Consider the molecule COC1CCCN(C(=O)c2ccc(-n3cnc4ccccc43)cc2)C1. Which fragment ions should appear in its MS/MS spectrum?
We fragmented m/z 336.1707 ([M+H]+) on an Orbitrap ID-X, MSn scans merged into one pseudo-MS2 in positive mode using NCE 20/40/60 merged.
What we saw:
336.1706:100 <C20H22N3O2+>, 193.0760:36 <C13H9N2+>, 194.0838:36 <C13H10N2+>, 221.0711:24 <C14H9N2O+>, 250.0976:15 <C15H12N3O+>, 276.1132:12 <C17H14N3O+>, 195.0917:12 <C13H11N2+>, 192.0681:10 <C13H8N2+>, 65.0385:7 <C5H5+>, 304.1447:7 <C19H18N3O+>, 226.0739:6, 92.0494:5 <C6H6N+>
